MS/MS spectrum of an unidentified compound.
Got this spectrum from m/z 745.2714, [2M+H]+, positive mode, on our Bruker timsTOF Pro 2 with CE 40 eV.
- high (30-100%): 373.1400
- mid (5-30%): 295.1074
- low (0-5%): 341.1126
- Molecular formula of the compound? C19H20N2O6
- Candidate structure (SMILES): COC(=O)C1CC(O)CN1C(=O)COc1ccc(Oc2ccccn2)cc1
